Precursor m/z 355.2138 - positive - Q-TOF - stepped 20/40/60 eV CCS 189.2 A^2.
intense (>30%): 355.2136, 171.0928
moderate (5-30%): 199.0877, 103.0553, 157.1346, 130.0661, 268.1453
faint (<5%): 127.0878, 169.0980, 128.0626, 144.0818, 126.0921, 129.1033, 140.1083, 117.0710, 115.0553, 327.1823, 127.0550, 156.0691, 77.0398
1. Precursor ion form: [M+H]+
2. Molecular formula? C20H26N4O2
3. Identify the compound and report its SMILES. Cc1nn(CC(=O)N2CCC(N3CCOCC3)C2)cc1-c1ccccc1
